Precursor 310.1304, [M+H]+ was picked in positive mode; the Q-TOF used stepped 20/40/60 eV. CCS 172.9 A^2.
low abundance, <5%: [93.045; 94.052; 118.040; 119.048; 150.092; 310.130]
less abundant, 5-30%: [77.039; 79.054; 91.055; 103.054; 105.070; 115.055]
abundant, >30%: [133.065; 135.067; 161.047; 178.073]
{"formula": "C16H15N5O2", "precursor_ion": "C16H16N5O2+", "fragments": "178.073 C7H8N5O+; 161.047 C7H5N4O+; 135.067 C6H7N4+; 133.065 C9H9O+; 105.070 C8H9+", "diagnostic_ions": "91.055 = benzyl/tropylium; 77.039 = phenyl", "groups": "alcohol, urea, benzene ring, pyridine", "smiles": "O=C(Nc1nc2ccccn2n1)NC1c2ccccc2CC1O"}
